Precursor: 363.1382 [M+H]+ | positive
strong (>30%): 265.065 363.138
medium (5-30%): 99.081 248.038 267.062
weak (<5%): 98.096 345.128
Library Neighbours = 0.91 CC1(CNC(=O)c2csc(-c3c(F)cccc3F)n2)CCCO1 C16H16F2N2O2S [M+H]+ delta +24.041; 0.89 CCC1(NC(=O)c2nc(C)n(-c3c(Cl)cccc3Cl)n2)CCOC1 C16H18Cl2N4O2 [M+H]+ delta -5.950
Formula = C18H22N2O4S
Fragments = 345.128 C18H21N2O3S+, 265.065 C12H13N2O3S+, 248.038 C12H10NO3S+, 99.081 C6H11O+
Groups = amide, methoxy, benzene ring, thiazole
Smiles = COc1ccc(-c2nc(C(=O)NCC3(C)CCCO3)cs2)cc1OC
Instrument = Bruker timsTOF Pro 2
Collision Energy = 20 eV
Ccs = 192.2
